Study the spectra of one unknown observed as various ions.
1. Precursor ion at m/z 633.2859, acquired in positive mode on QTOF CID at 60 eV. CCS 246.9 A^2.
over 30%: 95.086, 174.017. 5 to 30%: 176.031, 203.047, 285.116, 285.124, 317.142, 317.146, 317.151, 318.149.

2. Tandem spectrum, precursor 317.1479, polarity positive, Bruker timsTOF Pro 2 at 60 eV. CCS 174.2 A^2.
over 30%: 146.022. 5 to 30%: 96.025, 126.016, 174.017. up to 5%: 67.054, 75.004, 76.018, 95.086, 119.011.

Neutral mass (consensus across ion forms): 316.1393 from 633.2859 as [2M+H]+, 316.1406 from 317.1479 as [M+H]+
Formula	C15H19F3N2O2
Fragments	from the [2M+H]+ precursor, 176.031 C7H5F3NO+; 174.017 C7H3F3NO+; 95.086 C7H11+
Name	5-[4-(methoxymethyl)-4-methylpiperidine-1-carbonyl]-2-(trifluoromethyl)pyridine
Smiles	COCC1(C)CCN(C(=O)c2ccc(C(F)(F)F)nc2)CC1
